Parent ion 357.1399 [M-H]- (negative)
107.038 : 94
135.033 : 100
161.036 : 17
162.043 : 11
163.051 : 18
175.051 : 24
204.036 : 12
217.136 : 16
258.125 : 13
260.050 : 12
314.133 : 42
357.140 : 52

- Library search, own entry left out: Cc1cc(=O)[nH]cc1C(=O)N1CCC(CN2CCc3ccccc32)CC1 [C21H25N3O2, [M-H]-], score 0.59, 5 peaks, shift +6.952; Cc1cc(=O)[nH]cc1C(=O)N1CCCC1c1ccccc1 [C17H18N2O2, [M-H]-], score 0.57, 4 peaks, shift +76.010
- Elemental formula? C18H22N4O2S
- Groups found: amide, secondary amine, pyridine, piperidine, thiazole
- Structure, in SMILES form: Cc1cc(=O)[nH]cc1C(=O)N(Cc1nccs1)C1CC12CCNCC2
- MS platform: Bruker timsTOF Pro 2
- Which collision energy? 40 eV
- Collision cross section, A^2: 186.8
